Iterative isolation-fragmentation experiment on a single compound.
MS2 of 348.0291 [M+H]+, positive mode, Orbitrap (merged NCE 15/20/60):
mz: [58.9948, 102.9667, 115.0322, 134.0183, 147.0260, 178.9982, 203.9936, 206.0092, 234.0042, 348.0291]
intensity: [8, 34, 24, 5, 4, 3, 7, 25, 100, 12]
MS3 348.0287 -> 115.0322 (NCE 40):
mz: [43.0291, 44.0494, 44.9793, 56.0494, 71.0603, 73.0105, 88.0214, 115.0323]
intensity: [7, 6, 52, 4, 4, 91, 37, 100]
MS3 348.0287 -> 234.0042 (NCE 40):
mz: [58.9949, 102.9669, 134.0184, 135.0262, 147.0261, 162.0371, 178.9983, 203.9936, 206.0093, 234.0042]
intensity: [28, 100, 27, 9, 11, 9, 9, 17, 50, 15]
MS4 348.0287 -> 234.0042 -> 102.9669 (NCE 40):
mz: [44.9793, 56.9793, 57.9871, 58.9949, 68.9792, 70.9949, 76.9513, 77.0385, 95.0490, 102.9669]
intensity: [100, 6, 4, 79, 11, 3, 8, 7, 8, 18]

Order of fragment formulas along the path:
C15H14N3OS3+ -(C11H7NOS2)-> C4H7N2S+
C15H14N3OS3+ -(C4H6N2S)-> C11H8NOS2+
Proposed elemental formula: C15H13N3OS3
Please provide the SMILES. Cc1csc(NC(=O)CSc2nc(-c3ccccc3)cs2)n1
